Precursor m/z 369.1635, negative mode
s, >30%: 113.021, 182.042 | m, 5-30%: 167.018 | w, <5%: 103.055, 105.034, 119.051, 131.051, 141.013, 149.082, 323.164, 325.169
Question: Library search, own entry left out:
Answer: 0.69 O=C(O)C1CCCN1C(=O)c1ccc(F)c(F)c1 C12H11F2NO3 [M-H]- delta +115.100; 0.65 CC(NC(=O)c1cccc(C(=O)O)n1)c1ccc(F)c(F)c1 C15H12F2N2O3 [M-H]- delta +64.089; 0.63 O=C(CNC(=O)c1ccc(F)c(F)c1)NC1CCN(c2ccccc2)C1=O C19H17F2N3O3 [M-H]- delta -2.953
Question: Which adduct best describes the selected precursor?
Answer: [M+HCOO]-
Question: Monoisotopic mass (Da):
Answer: 324.1649
Question: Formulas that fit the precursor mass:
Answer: C18H26FO2P (-0.5 ppm), C17H22F2N2O2 (+1.1 ppm), C13H29N2O3PS (+5.1 ppm), C12H25FN4O3S (+6.7 ppm); 32 CHNOPSFCl formulas within 10 ppm
Question: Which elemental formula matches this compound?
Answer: C17H22F2N2O2
Question: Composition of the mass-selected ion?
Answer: C18H23F2N2O4-
Question: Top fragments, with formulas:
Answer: 182.042 C9H6F2NO-; 113.021 C6H3F2-; 103.055 C8H7-
Question: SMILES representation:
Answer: CC(NC(=O)NC1C2CCOC2C1(C)C)c1ccc(F)c(F)c1
Question: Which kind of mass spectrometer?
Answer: Bruker timsTOF Pro 2
Question: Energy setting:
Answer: 40 eV
Question: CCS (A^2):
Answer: 187.7
